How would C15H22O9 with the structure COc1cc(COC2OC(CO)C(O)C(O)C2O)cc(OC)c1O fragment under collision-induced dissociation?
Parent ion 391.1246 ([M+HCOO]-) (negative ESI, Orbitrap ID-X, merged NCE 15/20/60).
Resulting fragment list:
"44.9978","100" "87.0085","29" "183.0657","6" "391.1224","3"
